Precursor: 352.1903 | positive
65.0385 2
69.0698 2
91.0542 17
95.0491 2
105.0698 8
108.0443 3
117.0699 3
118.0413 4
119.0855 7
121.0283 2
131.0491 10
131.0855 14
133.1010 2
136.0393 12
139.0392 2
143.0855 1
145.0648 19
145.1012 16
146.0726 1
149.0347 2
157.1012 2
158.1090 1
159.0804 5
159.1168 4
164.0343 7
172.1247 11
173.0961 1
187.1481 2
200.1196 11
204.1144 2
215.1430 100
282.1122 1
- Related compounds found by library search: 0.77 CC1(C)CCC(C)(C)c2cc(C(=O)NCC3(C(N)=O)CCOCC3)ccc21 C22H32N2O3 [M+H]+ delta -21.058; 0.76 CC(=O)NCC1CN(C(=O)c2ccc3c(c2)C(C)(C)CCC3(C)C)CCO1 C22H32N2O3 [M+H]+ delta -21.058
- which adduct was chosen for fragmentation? [M+H]+
- Calc. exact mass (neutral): 351.1834
- Formulas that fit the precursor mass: C20H27F2NS (-0.6 ppm), C22H25NO3 (-1.2 ppm), C17H34ClNS2 (+2.6 ppm), C15H30FN3OS2 (+4.5 ppm); 21 CHNOPSFCl formulas within 5 ppm
- What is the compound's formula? C22H25NO3
- Write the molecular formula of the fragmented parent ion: C22H26NO3+
- Degrees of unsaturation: 11
- Assigned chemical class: Benzenoids > Benzene and substituted derivatives > Anilides
- Which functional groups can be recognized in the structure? carboxylic acid, amide, benzene ring
- Report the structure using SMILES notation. CC1(C)CCC(C)(C)c2cc(C(=O)Nc3ccc(C(=O)O)cc3)ccc21
- Instrument: Orbitrap ID-X
- Which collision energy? NCE 60
